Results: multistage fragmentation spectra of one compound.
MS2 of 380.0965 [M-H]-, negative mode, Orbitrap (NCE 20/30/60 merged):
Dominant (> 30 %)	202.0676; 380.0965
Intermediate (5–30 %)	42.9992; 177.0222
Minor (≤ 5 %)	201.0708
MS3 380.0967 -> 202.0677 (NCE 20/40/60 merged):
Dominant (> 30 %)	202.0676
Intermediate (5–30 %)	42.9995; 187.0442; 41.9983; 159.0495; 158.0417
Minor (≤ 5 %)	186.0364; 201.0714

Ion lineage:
C19H16BClN3O3- -(C9H7ClN2)-> C10H9BNO3-
{"formula": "C19H17BClN3O3", "smiles": "CC1(C)OB(O)c2cc(NC(=O)c3ccc(-n4cccn4)cc3Cl)ccc21"}
